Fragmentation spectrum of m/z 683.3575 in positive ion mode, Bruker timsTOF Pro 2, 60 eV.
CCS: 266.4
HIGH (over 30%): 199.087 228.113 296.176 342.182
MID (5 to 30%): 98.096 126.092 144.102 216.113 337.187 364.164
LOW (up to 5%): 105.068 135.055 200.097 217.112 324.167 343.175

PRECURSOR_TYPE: [2M+H]+. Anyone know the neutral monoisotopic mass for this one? 341.1739. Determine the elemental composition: C19H23N3O3. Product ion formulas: 342.182 C19H24N3O3+; 296.176 C18H22N3O+; 228.113 C13H14N3O+; 216.113 C12H14N3O+; 199.087 C12H11N2O+; 144.102 C7H14NO2+; 126.092 C7H12NO+; 98.096 C6H12N+. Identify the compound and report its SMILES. Cc1ccc(-c2cc(C(=O)N3CCC(C)(C(=O)O)CC3)n[nH]2)c(C)c1. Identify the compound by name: 1-[5-(2,4-dimethylphenyl)-1H-pyrazole-3-carbonyl]-4-methylpiperidine-4-carboxylic acid.
